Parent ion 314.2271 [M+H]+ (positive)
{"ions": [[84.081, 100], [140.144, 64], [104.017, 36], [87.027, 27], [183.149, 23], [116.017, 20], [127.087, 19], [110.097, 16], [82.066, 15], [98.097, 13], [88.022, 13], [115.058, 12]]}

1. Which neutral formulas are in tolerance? C16H31N3OS (+3.3 ppm), C18H32ClNO (+8.2 ppm), C17H32NO2P (+8.8 ppm); 10 CHNOPSFCl formulas within 10 ppm
2. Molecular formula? C16H31N3OS
3. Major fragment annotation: 183.149 C10H19N2O+, 140.144 C9H18N+, 127.087 C6H11N2O+, 116.017 C4H6NOS+, 110.097 C7H12N+, 104.017 C3H6NOS+, 87.027 C4H7S+, 84.081 C5H10N+
4. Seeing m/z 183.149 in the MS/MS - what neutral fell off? C6H13NS
5. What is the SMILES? CCC1CN(C(=O)NC2CCN(CC(C)C)CC2)CCS1
6. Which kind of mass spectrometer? Bruker timsTOF Pro 2
7. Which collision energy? 60 eV
8. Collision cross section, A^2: 178.5
